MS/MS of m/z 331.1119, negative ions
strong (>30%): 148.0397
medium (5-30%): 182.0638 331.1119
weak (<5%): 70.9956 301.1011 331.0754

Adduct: [M-H]-
Neutral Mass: 332.1195
Formula: C17H20N2O3S
Fragments: 182.0638 C9H12NOS-; 148.0397 C8H6NO2-
Smiles: Cc1nc(C2CCCOC2)sc1C(=O)NCc1cccc(O)c1
Instrument: Orbitrap ID-X
Collision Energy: NCE 20%
